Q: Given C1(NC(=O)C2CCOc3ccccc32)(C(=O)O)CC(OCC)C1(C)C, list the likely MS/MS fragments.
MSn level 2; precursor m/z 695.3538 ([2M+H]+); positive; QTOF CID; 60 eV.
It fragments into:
[m/z 302.1768 I 100 "C18H24NO3+", m/z 142.1223 I 12 "C8H16NO+", m/z 133.0660 I 12 "C9H9O+", m/z 170.1192 I 8 "C9H16NO2+", m/z 124.0763 I 7 "C7H10NO+", m/z 348.1813 I 6 "C19H26NO5+"]
CCS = 269.1
